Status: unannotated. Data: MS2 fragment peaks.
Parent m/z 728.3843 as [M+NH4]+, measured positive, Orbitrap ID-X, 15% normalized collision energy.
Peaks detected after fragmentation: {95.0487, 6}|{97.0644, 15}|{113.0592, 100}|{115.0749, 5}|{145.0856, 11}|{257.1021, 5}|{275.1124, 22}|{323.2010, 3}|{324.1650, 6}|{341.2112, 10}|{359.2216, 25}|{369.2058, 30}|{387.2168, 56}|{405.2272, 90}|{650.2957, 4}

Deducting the [M+NH4]+ adduct from the precursor gives 728.3843 - 18.0338 = 710.3505 Da.
5 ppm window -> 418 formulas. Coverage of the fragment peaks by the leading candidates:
C39H44F2N8O3 0.0 ppm, 99%
C41H47F5N2O3 -0.3 ppm, 99%
C35H49F3N4O8 +0.3 ppm, 99%
C32H49F6N6O3P -0.5 ppm, 100%
C36H54O14 -1.2 ppm, 99%
Rather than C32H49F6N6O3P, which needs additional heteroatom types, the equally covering C36H54O14 is selected (-1.2 ppm, RDBE 10).
Peak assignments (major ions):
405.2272 C23H33O6+, loss of C13H25NO8
387.2168 C23H31O5+, loss of C13H27NO9
369.2058 C23H29O4+, loss of C13H29NO10
359.2216 C22H31O4+, loss of C14H27NO10
113.0592 C6H9O2+, loss of C30H49NO12
Hit: Strophanthin K, C36H54O14, COC1CC(OC2CCC3(C=O)C4CCC5(C)C(C6=CC(=O)OC6)CCC5(O)C4CCC3(O)C2)OC(C)C1OC1OC(CO)C(O)C(O)C1O
From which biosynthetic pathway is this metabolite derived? Terpenoids / Steroids / Cardenolides
What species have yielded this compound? Strophanthus kombe, Adonis tianschanica, Adonis mongolica
